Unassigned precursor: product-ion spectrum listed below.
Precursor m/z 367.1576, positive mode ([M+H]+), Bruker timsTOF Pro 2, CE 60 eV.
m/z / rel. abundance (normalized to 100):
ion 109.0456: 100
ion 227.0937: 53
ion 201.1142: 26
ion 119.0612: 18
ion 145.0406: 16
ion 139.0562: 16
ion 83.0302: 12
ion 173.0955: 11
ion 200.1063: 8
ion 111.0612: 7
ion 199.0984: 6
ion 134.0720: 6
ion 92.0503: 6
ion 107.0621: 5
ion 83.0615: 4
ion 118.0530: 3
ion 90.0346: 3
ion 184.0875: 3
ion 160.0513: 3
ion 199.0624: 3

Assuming [M+H]+, what neutral mass results? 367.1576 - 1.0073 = 366.1503 Da.
Elemental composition C20H19FN4O2 (+3.1 ppm, RDBE 13), picked from 86 formulas within 10 ppm.
Peak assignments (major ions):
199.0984 C11H11N4+, loss of C9H9FO2
139.0562 C8H8FO+, loss of C12H12N4O
111.0612 C7H8F+, loss of C13H12N4O2
109.0456 C7H6F+, loss of C13H14N4O2; fluorobenzyl
83.0302 C5H4F+, loss of C15H16N4O2
The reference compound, COc1ccc(F)cc1CC(=O)Nc1cccc(-c2nc(C3CC3)n[nH]2)c1, has the formula C20H19FN4O2.
